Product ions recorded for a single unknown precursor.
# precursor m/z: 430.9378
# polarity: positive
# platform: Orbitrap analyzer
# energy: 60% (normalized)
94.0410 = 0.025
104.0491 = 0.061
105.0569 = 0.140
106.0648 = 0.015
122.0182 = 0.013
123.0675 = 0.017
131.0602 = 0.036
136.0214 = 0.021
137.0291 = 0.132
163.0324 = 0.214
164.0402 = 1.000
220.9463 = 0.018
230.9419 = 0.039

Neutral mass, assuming [M+H]+: 430.9378 - 1.0073 = 429.9305 Da.
Allowing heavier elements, C14H11IN2O2S2 fits at -0.3 ppm (RDBE 10).
Explaining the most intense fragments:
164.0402 C8H8N2S+, loss of C6H4IO2S
163.0324 C8H7N2S+, loss of C6H5IO2S
Putative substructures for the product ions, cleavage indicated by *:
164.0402 *Nc1nc2c(C)cccc2s1
163.0324 *Nc1nc2c(C)cccc2s1
Correct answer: Cc1cccc2sc(NS(=O)(=O)c3ccc(I)cc3)nc12 with formula C14H11IN2O2S2
